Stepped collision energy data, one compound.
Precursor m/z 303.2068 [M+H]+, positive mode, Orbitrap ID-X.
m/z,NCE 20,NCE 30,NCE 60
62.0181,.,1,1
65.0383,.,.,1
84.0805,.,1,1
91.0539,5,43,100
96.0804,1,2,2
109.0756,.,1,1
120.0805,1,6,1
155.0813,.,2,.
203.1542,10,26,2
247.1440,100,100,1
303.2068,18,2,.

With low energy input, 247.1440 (C14H19N2O2+) is the prominent product ion; with high energy input, 91.0539 (C7H7+) is.
{"fragments": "247.1440 C14H19N2O2+, 203.1542 C13H19N2+, 91.0539 C7H7+", "formula": "C18H26N2O2", "smiles": "CC(C)(C)OC(=O)N1CCC2(CN(Cc3ccccc3)C2)C1"}
